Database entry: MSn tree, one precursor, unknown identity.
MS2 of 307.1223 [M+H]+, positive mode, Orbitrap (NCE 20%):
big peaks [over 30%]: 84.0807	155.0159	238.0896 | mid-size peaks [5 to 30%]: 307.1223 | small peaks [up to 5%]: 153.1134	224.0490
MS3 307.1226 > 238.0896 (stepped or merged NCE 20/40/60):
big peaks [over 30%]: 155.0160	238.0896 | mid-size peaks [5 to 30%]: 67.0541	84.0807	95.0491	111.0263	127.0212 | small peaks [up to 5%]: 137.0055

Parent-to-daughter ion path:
C14H19N4O2S+ -(C2H3N3)-> C12H16NO2S+
formula: C14H18N4O2S
smiles: O=C(O)c1cc(CN2CCCC(n3cncn3)C2)c(C)s1
